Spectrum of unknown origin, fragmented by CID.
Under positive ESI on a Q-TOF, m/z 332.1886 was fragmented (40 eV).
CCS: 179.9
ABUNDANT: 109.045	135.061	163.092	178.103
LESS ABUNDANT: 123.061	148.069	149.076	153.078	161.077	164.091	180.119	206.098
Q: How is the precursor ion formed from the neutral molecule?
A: [M+H]+
Q: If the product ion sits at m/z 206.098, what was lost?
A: C5H10N4
Q: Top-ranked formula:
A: C17H22FN5O
Q: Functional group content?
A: urea; benzene ring; pyrrolidine; aryl fluoride
Q: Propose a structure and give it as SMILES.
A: CCn1cc(CNC(=O)N2CCC(C)C2c2cccc(F)c2)nn1
Q: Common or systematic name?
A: N-[(1-ethyl-1H-1,2,3-triazol-4-yl)methyl]-2-(3-fluorophenyl)-3-methylpyrrolidine-1-carboxamide
